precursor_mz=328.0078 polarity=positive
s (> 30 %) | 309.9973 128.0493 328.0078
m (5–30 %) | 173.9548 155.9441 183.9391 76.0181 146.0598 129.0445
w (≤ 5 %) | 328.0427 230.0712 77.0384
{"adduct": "[M+H]+", "formula": "C15H10BrN3O", "smiles": "O=C(Nc1cccc2cccnc12)c1cncc(Br)c1", "instrument": "Orbitrap ID-X, MSn scans merged into one pseudo-MS2", "collision_energy": "merged NCE 20/30/40/60"}
